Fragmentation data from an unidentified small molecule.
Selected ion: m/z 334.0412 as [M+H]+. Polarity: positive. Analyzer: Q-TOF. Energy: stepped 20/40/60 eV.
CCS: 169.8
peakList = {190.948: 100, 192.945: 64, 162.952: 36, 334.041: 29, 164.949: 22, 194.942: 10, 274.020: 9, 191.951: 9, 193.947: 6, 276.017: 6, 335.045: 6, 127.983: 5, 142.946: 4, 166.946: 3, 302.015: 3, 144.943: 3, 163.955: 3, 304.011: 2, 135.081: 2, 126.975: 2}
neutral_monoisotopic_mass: 333.0335
Formula, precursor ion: C14H15Cl2FNO3+
Exercise: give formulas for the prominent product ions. 274.020 C12H11Cl2FNO+; 190.948 C7H2Cl2FO+; 162.952 C6H2Cl2F+
Calculated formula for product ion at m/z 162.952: C6H2Cl2F+
Single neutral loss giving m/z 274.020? C2H4O2
MolecularFormula: C14H14Cl2FNO3
IHD? 7
Q: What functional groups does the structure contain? ester; amide; methoxy; benzene ring; piperidine; aryl fluoride; aryl chloride
Structural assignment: COC(=O)C1CCN(C(=O)c2cc(F)c(Cl)cc2Cl)CC1
